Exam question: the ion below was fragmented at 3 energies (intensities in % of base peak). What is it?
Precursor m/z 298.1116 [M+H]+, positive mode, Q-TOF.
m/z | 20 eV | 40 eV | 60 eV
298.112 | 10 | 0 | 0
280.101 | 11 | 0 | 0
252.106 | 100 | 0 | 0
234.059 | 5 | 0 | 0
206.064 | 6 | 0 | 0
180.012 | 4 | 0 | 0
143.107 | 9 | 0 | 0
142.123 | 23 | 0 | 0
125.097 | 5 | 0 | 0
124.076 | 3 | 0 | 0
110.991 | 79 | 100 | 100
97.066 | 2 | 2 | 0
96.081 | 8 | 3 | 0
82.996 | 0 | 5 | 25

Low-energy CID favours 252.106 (C13H18NO2S+), whereas high-energy CID favours 110.991 (C5H3OS+).
Question: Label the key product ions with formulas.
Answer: 280.101 C14H18NO3S+, 252.106 C13H18NO2S+, 142.123 C8H16NO+, 110.991 C5H3OS+, 82.996 C4H3S+
Question: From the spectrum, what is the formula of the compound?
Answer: C14H19NO4S
Question: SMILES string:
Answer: CCOC1CC(NC(=O)c2ccsc2)(C(=O)O)C1(C)C
